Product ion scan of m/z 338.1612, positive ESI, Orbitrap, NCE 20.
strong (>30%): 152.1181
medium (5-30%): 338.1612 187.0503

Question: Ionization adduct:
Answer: [M+H]+
Question: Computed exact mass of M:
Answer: 337.1539
Question: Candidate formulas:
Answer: C18H19N5O2 (+0.1 ppm), C10H20F5N5O2 (+0.6 ppm), C12H25Cl2N7 (-2.7 ppm); 19 CHNOPSFCl formulas within 5 ppm
Question: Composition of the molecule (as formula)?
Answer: C18H19N5O2
Question: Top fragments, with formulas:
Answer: 187.0503 C10H7N2O2+; 152.1181 C8H14N3+
Question: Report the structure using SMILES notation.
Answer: Cn1ccnc1C1CCN(C(=O)Cc2n[nH]c(=O)c3ccccc23)C1
